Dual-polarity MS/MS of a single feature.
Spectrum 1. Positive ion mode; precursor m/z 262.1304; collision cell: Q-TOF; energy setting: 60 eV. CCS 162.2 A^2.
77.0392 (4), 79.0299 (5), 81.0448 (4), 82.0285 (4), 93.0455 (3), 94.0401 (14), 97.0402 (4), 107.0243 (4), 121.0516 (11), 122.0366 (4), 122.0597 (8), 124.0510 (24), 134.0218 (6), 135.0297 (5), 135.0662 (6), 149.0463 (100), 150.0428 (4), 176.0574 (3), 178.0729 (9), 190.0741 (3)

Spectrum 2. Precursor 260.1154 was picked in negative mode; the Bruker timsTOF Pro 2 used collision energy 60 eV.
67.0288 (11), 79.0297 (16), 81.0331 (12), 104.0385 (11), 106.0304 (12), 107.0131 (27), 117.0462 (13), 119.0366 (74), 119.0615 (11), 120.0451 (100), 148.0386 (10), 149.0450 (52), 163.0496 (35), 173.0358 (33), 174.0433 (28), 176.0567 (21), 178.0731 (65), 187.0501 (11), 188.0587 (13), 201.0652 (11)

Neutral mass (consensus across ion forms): 261.1231 from 262.1304 as [M+H]+, 261.1227 from 260.1154 as [M-H]-
Suggest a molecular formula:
C12H15N5O2
Assigned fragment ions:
from the [M-H]- precursor, 188.0587 C8H6N5O-, 178.0731 C7H8N5O-, 176.0567 C7H6N5O-, 174.0433 C7H4N5O-, 119.0366 C5H3N4-
Translate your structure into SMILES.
Cn1ncc2c(=O)[nH]c(N3CC(O)C4(CC4)C3)nc21
